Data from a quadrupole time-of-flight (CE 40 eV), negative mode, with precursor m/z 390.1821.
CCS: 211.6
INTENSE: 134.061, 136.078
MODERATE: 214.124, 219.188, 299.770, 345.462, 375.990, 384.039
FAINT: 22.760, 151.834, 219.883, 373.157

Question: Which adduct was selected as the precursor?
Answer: [M-H]-
Question: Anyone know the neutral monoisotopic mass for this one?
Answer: 391.1896
Question: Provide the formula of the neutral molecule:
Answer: C23H25N3O3
Question: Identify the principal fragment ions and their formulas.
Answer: 373.157 C23H21N2O3-; 136.078 C8H10NO-; 134.061 C8H8NO-
Question: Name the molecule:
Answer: (2S,3S)-N-(3-hydroxy-2,4-dimethylphenyl)-2-[1-(2-methylphenyl)-1H-pyrazol-5-yl]oxolane-3-carboxamide
Question: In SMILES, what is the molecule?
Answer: Cc1ccccc1-n1nccc1C1OCCC1C(=O)Nc1ccc(C)c(O)c1C
